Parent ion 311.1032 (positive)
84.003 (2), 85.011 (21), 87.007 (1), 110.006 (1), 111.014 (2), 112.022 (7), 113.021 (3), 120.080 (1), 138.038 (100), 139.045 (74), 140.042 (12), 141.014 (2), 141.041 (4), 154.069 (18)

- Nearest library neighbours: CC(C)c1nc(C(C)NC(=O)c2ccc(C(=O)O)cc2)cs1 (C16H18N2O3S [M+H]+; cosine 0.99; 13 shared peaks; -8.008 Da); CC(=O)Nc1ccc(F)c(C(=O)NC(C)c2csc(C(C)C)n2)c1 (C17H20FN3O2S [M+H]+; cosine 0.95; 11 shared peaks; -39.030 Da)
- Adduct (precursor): [M+H]+
- What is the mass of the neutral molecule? 310.0951
- Write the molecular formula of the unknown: C15H16F2N2OS
- The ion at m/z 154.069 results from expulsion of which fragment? C7H5F2NO
- Which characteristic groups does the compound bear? amide, benzene ring, thiazole, aryl fluoride
- Resolved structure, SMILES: CC(C)c1nc(C(C)NC(=O)c2cccc(F)c2F)cs1
- MS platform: Bruker timsTOF Pro 2
- Collision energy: 60 eV
- CCS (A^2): 168.3
